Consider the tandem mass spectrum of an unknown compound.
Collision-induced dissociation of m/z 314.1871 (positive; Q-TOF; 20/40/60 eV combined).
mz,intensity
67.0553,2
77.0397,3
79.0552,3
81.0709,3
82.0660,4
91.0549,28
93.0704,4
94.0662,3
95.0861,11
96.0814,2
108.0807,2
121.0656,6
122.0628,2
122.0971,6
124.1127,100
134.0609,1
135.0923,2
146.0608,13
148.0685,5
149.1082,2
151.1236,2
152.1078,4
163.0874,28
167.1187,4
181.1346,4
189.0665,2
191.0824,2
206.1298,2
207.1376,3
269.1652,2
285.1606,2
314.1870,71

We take [M+H]+, so the intact neutral weighs 314.1871 - 1.0073 = 313.1798 Da.
There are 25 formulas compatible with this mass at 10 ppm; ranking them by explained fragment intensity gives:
C18H23N3O2 +2.5 ppm, 89%
C11H20FN9O +7.5 ppm, 88%
C15H24FN3O3 -1.1 ppm, 82%
C15H27N3O2S -8.2 ppm, 82%
Top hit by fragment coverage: C18H23N3O2 [+2.5 ppm, RDBE 9]
Main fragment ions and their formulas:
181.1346 C10H17N2O+, loss of C8H7NO
163.0874 C9H11N2O+, loss of C9H13NO
146.0608 C9H8NO+, loss of C9H16N2O
124.1127 C8H14N+, loss of C10H10N2O2
122.0971 C8H12N+, loss of C10H12N2O2
121.0656 C8H9O+, loss of C10H15N3O
95.0861 C7H11+, loss of C11H13N3O2
93.0704 C7H9+, loss of C11H15N3O2
91.0549 C7H7+, loss of C11H17N3O2
Likely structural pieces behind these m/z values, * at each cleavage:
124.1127 *C12CCCCC1NCC2
122.0971 *C12CCCCC1NCC2
121.0656 *COc1ccccc1C
93.0704 *c1ccccc1C
So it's N1CCC2(c3nc(COc4ccccc4C)no3)CCCCC12, which fits C18H23N3O2.
